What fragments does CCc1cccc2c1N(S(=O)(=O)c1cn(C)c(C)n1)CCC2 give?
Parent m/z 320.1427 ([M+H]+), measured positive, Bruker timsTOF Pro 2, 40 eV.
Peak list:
| m/z | rel. int. |
|---|---|
| 131.0731 | 37 |
| 132.0812 | 53 |
| 146.0972 | 667 |
| 160.1125 | 115 |
| 161.1209 | 999 |
CCS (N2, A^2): 171.5
